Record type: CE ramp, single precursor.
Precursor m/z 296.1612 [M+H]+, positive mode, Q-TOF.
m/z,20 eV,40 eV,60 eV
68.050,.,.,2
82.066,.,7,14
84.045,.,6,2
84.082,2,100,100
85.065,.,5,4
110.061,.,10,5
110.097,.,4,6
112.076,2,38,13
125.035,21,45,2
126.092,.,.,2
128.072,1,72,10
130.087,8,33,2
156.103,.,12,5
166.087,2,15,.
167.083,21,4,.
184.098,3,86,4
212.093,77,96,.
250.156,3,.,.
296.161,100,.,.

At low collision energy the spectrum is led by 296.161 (C14H22N3O4+); at high energy, 84.082 (C5H10N+) takes over.
Main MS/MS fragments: 184.098 C9H14NO3+, 167.083 C8H11N2O2+, 166.087 C9H12NO2+, 156.103 C8H14NO2+, 130.087 C6H12NO2+, 128.072 C6H10NO2+, 125.035 C5H5N2O2+, 112.076 C6H10NO+. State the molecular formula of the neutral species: C14H21N3O4. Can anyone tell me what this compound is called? 3-methyl-1-{3-[3-(propan-2-yl)-1,2,4-oxadiazol-5-yl]propanoyl}pyrrolidine-3-carboxylic acid. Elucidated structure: CC(C)c1noc(CCC(=O)N2CCC(C)(C(=O)O)C2)n1.
